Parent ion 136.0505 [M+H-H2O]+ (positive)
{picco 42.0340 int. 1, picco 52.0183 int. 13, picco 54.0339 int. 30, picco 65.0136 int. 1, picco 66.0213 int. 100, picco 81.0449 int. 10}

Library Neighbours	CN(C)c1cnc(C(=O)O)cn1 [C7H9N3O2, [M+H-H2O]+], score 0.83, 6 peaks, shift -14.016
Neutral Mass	153.0538
Candidate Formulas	C6H7N3O2 (-0.2 ppm)
Formula	C6H7N3O2
Precursor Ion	C6H6N3O+
Fragments	81.0449 C4H5N2+
Rdbe	5
Name	5-(methylamino)pyrazine-2-carboxylic acid
Smiles	CNc1cnc(C(=O)O)cn1
Instrument	Orbitrap ID-X
Collision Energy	NCE 60
